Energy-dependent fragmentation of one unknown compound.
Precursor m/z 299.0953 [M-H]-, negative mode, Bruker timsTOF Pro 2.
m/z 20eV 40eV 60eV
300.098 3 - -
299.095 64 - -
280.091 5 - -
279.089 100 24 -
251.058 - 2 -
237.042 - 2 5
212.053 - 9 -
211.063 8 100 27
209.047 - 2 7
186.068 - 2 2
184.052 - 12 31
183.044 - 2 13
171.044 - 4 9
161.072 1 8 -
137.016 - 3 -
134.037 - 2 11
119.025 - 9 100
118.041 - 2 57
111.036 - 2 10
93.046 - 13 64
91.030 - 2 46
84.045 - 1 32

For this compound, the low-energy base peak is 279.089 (C15H11N4O2-) and the high-energy base peak is 119.025 (C6H3N2O-).
Annotate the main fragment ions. 279.089 C15H11N4O2-; 211.063 C11H7N4O-; 184.052 C10H6N3O-; 119.025 C6H3N2O-; 118.041 C6H4N3-; 93.046 C5H5N2-; 91.030 C5H3N2-; 84.045 C4H6NO-. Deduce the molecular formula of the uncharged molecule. C15H13FN4O2. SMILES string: c1nccc(NC(=O)c2ccnc(NC(=O)C3CC3)c2)c1F. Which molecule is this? 2-cyclopropaneamido-N-(3-fluoropyridin-4-yl)pyridine-4-carboxamide.
